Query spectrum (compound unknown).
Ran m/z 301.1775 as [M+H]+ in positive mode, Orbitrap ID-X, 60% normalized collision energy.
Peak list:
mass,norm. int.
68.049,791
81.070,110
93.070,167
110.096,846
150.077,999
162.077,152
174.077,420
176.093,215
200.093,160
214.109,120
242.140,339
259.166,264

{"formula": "C15H20N6O", "smiles": "c1nc(N2C(C)CC3CN(C(C)=O)CC32)c2c(n1)ncn2C"}
